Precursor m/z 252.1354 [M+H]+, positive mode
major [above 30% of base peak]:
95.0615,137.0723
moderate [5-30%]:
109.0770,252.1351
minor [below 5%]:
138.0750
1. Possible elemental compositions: C10H22NO4P (-2.1 ppm), C12H17N3O3 (+4.5 ppm), C10H19F2N3S (+5.4 ppm), C9H21N3O3S (-8.9 ppm); 10 CHNOPSFCl formulas within 10 ppm
2. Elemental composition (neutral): C12H17N3O3
3. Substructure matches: carboxylic acid; amide; pyrrolidine; pyrazole
4. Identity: (2S)-1-[3-(1-methyl-1H-pyrazol-3-yl)propanoyl]pyrrolidine-2-carboxylic acid
5. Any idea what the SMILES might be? Cn1ccc(CCC(=O)N2CCCC2C(=O)O)n1
6. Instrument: Bruker timsTOF Pro 2
7. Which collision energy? 20/40/60 eV combined
